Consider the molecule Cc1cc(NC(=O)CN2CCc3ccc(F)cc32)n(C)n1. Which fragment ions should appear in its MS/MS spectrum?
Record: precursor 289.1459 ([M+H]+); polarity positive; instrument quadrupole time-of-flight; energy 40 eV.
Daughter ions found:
Abundant: 150.072. Less abundant: 130.066 135.048. Low abundance: 103.055 123.061 148.056.
CCS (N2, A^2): 169.7
